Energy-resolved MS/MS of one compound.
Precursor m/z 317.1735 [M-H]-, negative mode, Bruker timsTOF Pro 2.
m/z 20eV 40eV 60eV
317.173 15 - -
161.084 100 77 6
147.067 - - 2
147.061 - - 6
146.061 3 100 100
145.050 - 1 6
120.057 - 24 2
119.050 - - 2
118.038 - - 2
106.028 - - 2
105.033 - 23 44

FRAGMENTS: 161.084 C8H9N4-
FORMULA: C15H22N6O2
SMILES: Cc1nn(C)c2ncc(NC(=O)NCCN3CCOCC3)cc12
